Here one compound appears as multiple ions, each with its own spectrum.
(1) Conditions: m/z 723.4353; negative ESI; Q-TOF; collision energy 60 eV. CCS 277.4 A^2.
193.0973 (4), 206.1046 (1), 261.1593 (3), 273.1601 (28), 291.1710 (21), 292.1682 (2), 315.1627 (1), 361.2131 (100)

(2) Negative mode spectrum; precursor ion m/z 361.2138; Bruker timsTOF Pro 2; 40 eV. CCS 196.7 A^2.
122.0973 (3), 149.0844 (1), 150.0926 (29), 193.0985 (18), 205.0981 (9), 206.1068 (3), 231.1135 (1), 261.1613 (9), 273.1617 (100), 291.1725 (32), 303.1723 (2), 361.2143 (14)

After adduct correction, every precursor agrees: 362.2213 from 723.4353 as [2M-H]-; 362.2211 from 361.2138 as [M-H]-.
1. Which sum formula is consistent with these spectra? C20H30N2O4
2. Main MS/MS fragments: from the [M-H]- precursor, 291.1725 C16H23N2O3-; 273.1617 C16H21N2O2-; 205.0981 C11H13N2O2-; 193.0985 C10H13N2O2-; 150.0926 C9H12NO-
3. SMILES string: CC(C)Cc1cc(C(=O)N2CCCC2C2COCCC2(C)O)cc(O)n1
